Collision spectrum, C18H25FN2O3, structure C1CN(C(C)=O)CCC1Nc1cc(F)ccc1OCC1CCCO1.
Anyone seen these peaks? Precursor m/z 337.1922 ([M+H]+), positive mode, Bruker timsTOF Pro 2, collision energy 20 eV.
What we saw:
Big peaks	126.092; 224.109; 337.192
Mid-size peaks	84.081; 140.051
Small peaks	212.108
Collision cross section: 174.0
